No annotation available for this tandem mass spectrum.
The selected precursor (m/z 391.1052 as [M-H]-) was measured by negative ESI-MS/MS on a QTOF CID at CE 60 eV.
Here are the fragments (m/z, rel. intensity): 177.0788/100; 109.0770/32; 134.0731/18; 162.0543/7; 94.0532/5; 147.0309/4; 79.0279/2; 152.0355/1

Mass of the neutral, [M-H]- basis: 391.1052 + 1.0073 = 392.1125 Da
Taking C18H18F2N4O2S from the 165 candidates at 10 ppm (+1.6 ppm error, RDBE 11).
Proposed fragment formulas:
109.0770 C6H9N2-, loss of C12H8F2N2O2S
94.0532 C5H6N2-, loss of C13H11F2N2O2S
The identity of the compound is c1cc(OC(F)F)ccc1-c1nc(NC(=O)c2cn(C)nc2CC)sc1C, formula C18H18F2N4O2S.
